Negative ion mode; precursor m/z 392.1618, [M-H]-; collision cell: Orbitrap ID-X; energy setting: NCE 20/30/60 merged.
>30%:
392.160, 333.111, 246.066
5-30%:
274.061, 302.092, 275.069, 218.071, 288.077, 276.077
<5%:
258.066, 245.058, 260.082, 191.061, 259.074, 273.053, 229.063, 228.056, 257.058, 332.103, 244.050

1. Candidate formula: C22H23N3O4
2. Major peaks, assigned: 302.092 C18H12N3O2-; 288.077 C17H10N3O2-; 276.077 C16H10N3O2-; 274.061 C16H8N3O2-; 246.066 C15H8N3O-
3. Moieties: methoxy, aniline nitrogen, benzene ring, pyrimidine, alkyne
4. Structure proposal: C#Cc1cccc(Nc2ncnc3cc(OCCOC)c(OCCOC)cc23)c1
5. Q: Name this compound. Erlotinib
